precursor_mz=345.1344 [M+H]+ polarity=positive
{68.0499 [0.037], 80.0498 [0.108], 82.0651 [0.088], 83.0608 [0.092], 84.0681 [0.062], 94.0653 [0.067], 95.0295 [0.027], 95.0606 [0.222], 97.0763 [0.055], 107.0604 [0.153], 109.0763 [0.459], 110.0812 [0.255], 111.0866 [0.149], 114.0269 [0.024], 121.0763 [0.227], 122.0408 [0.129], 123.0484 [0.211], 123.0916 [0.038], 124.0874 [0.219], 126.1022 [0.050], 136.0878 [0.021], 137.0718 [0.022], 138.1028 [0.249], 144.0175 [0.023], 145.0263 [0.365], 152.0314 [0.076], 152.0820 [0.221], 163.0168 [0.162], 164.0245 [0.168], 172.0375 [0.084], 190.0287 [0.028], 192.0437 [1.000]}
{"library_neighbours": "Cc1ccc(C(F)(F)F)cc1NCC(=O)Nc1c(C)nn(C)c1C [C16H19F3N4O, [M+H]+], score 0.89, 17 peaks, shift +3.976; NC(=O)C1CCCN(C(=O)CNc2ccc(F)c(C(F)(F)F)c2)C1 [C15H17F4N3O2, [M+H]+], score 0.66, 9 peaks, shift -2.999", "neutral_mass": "344.1260", "candidate_formulas": "C15H16F4N4O (+3.2 ppm), C16H25Cl2F3 (-4.1 ppm), C11H23F2N4O2PS (+6.9 ppm); 72 CHNOPSFCl formulas within 10 ppm", "formula": "C15H16F4N4O", "fragments": "192.0437 C8H6F4N+; 145.0263 C7H4F3+; 109.0763 C6H9N2+", "smiles": "Cc1nn(C)c(C)c1NC(=O)CNc1ccc(F)c(C(F)(F)F)c1", "instrument": "Bruker timsTOF Pro 2", "collision_energy": "60 eV", "ccs": "176.9"}
